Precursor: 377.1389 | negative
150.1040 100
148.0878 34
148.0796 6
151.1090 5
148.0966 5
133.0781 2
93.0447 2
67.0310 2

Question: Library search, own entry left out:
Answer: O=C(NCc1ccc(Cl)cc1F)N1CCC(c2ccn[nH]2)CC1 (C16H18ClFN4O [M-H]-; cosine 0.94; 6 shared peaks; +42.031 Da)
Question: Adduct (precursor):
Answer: [M+HCOO]-
Question: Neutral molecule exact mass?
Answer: 332.1404
Question: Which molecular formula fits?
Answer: C17H21ClN4O
Question: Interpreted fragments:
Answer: 150.1040 C8H12N3-; 148.0878 C8H10N3-
Question: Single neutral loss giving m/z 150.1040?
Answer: C10H10ClNO3
Question: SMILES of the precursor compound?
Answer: Cc1ccc(Cl)cc1CNC(=O)N1CCC(c2ccn[nH]2)CC1
Question: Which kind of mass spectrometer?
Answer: Bruker timsTOF Pro 2
Question: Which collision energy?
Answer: 60 eV
Question: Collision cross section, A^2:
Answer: 191.2
